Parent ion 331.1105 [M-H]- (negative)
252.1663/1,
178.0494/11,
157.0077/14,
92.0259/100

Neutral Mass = 332.1172
Candidate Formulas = C12H20F4N2O2S (-1.2 ppm), C17H17FN2O4 (+1.6 ppm), C8H22FN6O3PS (-5.4 ppm), C12H20N4O5S (+7.0 ppm); 73 CHNOPSFCl formulas within 10 ppm
Formula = C17H17FN2O4
Groups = amide; methoxy; carbamate; benzene ring; aryl fluoride
Smiles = CCOc1cccc(C(=O)Nc2ccc(F)c(NC(=O)OC)c2)c1
Instrument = Bruker timsTOF Pro 2
Collision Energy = 60 eV
Ccs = 200.4
